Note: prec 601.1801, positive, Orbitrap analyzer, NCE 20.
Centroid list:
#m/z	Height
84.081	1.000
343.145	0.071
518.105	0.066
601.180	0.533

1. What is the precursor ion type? [M+H]+
2. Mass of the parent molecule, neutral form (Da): 600.1710
3. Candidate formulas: C28H36Cl2F2N4S2 (+0.3 ppm), C31H29ClN6O3S (+3.0 ppm), C17H31ClF5N10O2PS (+5.0 ppm); 440 CHNOPSFCl formulas within 5 ppm
4. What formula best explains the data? C31H29ClN6O3S
5. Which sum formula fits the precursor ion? C31H30ClN6O3S+
6. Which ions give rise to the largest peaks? 518.105 C26H21ClN5O3S+; 84.081 C5H10N+
7. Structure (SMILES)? Cc1ccc2c(NS(=O)(=O)c3ccccc3Cl)cccc2c1Oc1ncccc1-c1ccnc(NC2CCCNC2)n1
8. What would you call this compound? Kira8
